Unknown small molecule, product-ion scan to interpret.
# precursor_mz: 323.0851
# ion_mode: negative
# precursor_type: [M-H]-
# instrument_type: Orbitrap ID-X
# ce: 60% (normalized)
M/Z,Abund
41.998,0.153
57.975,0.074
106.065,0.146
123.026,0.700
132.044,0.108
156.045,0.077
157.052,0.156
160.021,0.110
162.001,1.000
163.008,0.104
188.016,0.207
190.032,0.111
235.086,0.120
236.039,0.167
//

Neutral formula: C18H16N2O2S. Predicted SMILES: Cc1ccc(N2C(=O)CCSC23C(=O)Nc2ccccc23)cc1. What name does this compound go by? 2,4'-dioxo-3'-(4-methylphenyl)-spiro[indoline-3,2'-[1,3]-thiazinane].
